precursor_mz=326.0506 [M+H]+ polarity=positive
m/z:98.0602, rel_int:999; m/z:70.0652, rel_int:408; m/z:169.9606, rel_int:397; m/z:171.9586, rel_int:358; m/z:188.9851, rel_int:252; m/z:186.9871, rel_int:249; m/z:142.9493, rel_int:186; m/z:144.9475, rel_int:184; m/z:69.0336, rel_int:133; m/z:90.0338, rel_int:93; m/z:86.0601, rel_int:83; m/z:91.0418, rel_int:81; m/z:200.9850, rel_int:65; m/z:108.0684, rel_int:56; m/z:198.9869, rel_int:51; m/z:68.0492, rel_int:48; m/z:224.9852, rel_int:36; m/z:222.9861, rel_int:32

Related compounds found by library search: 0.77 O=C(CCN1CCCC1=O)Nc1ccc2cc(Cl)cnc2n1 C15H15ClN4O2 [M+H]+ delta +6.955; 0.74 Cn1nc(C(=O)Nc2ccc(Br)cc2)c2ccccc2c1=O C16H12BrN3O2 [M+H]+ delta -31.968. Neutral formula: C13H16BrN3O2. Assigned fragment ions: 169.9606 C6H5BrN+; 98.0602 C5H8NO+; 70.0652 C4H8N+. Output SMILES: Cc1nc(NC(=O)CCN2CCCC2=O)ccc1Br. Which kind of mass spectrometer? Bruker timsTOF Pro 2. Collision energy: 60 eV. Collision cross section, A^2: 162.6.
